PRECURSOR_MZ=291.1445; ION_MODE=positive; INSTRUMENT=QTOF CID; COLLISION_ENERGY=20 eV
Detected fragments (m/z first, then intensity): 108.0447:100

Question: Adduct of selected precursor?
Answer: [M+H]+
Question: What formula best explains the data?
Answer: C14H18N4O3
Question: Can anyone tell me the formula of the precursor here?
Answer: C14H19N4O3+
Question: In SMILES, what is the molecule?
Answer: c1ccn(C)c1C(=O)NCc1nnc(C2CCCOC2)o1
